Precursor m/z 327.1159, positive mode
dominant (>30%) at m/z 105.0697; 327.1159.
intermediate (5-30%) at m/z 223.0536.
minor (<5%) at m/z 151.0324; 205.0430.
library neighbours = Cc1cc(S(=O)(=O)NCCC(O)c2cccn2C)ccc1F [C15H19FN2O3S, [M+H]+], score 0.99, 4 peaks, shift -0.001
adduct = [M+H]+
formula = C18H18N2O2S
smiles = O=C(O)CCn1c(SCCc2ccccc2)nc2ccccc21
name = 3-(2-[(2-Phenylethyl)thio]-1H-benzimidazol-1-yl)propanoic acid
instrument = Orbitrap ID-X
collision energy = NCE 20%
